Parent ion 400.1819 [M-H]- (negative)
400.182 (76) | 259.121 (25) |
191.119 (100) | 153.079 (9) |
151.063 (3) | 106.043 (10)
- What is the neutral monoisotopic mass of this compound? 401.1885
- Which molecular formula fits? C20H27N5O2S
- Note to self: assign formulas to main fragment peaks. 191.119 C11H15N2O-
- Compound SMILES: O=C(Nc1nnc(C2CCCCC2)s1)N1CCN(Cc2cccc(O)c2)CC1
- Known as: N-(5-cyclohexyl-1,3,4-thiadiazol-2-yl)-4-[(3-hydroxyphenyl)methyl]piperazine-1-carboxamide
- MS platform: Bruker timsTOF Pro 2
- Which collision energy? stepped 20/40/60 eV
- CCS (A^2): 201.0
